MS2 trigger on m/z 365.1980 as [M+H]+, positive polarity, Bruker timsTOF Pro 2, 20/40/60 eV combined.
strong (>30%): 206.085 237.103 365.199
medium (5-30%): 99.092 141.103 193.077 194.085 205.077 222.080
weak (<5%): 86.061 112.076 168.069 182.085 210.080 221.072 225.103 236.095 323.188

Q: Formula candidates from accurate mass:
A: C21H24N4O2 (+2.2 ppm), C17H29FO7 (+2.7 ppm), C20H29ClN2O2 (-2.8 ppm), C18H25F5N2 (-8.4 ppm), C11H28N10S2 (-8.9 ppm); 49 CHNOPSFCl formulas within 10 ppm
Q: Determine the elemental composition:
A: C21H24N4O2
Q: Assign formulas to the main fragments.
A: 237.103 C15H13N2O+, 222.080 C14H10N2O+, 206.085 C14H10N2+
Q: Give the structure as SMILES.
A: COc1ccc(-n2c(CN3CCN(C(C)=O)CC3)nc3ccccc32)cc1
